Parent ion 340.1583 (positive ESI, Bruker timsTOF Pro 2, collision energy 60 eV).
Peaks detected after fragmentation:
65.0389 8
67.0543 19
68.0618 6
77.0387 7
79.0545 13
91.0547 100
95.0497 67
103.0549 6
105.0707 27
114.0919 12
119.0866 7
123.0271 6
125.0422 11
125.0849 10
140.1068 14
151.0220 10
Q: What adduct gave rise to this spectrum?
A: [M+H]+
Q: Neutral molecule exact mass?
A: 339.1504
Q: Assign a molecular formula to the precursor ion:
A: C17H26NO4S+
Q: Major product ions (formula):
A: 140.1068 C8H14NO+, 105.0707 C8H9+, 95.0497 C6H7O+, 91.0547 C7H7+, 67.0543 C5H7+
Q: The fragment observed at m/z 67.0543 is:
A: C5H7+
Q: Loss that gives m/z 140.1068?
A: C9H12O3S
Q: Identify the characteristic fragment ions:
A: 77.0387 = phenyl
Q: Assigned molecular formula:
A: C17H25NO4S
Q: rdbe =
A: 6
Q: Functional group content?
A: amide, alcohol, benzene ring
Q: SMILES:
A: O=S(=O)(c1cc(C)ccc1C)C1(C(=O)NC(C)CO)CCCC1
